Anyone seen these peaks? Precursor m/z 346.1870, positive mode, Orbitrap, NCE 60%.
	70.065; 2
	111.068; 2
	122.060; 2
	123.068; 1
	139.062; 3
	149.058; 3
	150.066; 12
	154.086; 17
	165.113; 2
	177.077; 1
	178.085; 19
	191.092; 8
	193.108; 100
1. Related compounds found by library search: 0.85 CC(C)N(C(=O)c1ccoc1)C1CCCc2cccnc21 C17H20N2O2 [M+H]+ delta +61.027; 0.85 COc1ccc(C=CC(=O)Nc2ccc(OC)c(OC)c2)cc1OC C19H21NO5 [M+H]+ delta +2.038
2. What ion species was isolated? [M+H]+
3. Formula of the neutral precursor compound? C17H23N5O3
4. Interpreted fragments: 193.108 C9H13N4O+, 178.085 C8H10N4O+, 154.086 C8H12NO2+
5. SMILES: COc1cc(NC(=O)Nc2c(C)nc(N(C)C)nc2C)cc(OC)c1
